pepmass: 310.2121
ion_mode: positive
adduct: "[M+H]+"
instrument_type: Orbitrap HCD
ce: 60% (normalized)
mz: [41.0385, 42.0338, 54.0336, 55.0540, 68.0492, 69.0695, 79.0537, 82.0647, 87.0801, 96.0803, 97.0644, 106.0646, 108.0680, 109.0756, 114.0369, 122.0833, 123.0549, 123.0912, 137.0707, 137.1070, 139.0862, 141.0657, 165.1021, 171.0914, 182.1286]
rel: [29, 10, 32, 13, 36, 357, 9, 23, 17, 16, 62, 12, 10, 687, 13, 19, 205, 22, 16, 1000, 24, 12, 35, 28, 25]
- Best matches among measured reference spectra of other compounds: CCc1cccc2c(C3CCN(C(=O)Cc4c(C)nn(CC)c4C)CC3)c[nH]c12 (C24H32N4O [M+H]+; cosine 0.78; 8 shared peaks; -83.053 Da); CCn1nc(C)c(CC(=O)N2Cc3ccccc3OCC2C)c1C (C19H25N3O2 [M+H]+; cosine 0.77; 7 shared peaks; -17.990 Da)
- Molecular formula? C16H27N3O3
- Output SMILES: c1(CC(=O)NC(C)(C)CCC(=O)OC)c(C)nn(CC)c1C
